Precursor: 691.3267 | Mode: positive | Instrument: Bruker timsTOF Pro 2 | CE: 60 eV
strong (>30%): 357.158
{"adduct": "[2M+Na]+", "formula": "C21H22N2O2", "fragments": "357.158 C21H22N2NaO2+"}
